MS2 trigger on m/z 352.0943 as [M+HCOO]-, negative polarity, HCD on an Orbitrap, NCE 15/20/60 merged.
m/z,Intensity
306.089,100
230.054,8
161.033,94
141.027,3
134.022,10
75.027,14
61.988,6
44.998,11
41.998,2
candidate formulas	C12H16F3N3OS (-1.7 ppm), C9H14F5N3O3 (+1.8 ppm), C11H19Cl2N5O (-1.9 ppm), C13H17F3NO2P (+3.9 ppm), C15H18NO4P (-4.1 ppm); 23 CHNOPSFCl formulas within 5 ppm
formula	C12H16F3N3OS
fragments	306.089 C12H15F3N3OS-, 230.054 C9H7F3N3O-, 161.033 C6H4F3N2-, 75.027 C3H7S-
diagnostic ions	41.998 = cyanate
smiles	CC(C)SCCNC(=O)Nc1cc(C(F)(F)F)ccn1
